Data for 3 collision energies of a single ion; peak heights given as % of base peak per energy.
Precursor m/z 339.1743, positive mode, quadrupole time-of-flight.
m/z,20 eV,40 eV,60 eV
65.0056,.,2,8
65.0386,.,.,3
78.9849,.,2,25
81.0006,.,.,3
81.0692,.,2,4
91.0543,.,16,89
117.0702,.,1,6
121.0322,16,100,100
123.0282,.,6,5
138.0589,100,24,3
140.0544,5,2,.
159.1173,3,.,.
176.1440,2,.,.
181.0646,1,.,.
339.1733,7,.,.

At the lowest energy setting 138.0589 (C4H12NO2S+) is the base peak; at the highest, 121.0322 (C4H9O2S+) is.
1. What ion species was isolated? [M+H]+
2. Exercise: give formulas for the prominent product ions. 138.0589 C4H12NO2S+; 121.0322 C4H9O2S+; 91.0543 C7H7+; 78.9849 CH3O2S+
3. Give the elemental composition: C17H26N2O3S
4. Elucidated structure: CS(=O)(=O)CCCNC(=O)NC1CCCC1Cc1ccccc1
